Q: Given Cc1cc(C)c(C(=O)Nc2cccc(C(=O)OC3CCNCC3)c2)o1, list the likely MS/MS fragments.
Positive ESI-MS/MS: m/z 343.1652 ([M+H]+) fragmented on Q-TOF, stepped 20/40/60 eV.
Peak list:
343.1663	37	C19H23N2O4+
260.0922	63	C14H14NO4+
242.0820	40	C14H12NO3+
214.0868	2	C13H12NO2+
200.0708	10	C12H10NO2+
199.0631	6	C12H9NO2+
172.0765	4	C11H10NO+
123.0448	62	C7H7O2+
84.0817	100	C5H10N+
Collision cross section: 184.2
